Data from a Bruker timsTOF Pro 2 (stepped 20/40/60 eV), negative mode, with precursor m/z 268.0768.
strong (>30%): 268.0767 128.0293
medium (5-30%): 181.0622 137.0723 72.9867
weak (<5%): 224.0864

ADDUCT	[M-H]-
CANDIDATE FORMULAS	C9H9F2N7O (+1.5 ppm), C11H15N3O3S (+2.5 ppm), C8H14ClF2N5O (-5.3 ppm); 26 CHNOPSFCl formulas within 10 ppm
FORMULA	C11H15N3O3S
FRAGMENTS	224.0864 C10H14N3OS-, 128.0293 C4H6N3S-
SMILES	CCc1nnc(NC(=O)C2CCC(C(=O)O)C2)s1
